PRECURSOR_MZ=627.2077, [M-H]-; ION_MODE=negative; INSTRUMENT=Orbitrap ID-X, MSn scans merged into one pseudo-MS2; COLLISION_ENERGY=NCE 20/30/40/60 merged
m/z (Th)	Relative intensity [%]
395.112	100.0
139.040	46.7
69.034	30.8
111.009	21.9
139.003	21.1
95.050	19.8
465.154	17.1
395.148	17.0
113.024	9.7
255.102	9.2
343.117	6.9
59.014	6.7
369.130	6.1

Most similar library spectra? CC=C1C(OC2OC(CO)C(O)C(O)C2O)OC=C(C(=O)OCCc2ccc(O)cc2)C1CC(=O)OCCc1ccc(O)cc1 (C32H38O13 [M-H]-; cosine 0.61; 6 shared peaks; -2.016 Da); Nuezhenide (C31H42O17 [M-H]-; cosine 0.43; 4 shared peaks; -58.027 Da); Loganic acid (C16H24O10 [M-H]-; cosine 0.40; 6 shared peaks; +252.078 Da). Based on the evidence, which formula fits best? C32H36O13. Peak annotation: 395.112 C22H19O7-; 139.040 C7H7O3-; 69.034 C4H5O-. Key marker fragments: 113.024 = hexuronic-acid or hexose ring fragment, 59.014 = acetate or sugar cross-ring ion. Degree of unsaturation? 15. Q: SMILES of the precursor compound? CC=C1C(OC2OC(CO)C(O)C(O)C2O)OC=C2C(=O)OCCc3ccc(O)c(c3)Oc3ccc(cc3)CCOC(=O)CC21. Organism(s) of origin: Fraxinus uhdei.
